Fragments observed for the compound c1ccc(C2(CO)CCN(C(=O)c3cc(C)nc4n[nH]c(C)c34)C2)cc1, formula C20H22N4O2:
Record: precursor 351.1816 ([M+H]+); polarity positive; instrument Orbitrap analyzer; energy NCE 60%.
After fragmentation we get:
mz,intensity
91.0538,8
107.0600,4
120.0804,15
133.0631,8
145.0882,6
146.0709,15
146.0959,2
147.0787,100
148.0865,93
162.0658,6
174.0658,4
175.0977,3
176.0815,8
180.0767,2
203.0924,36
305.1395,3
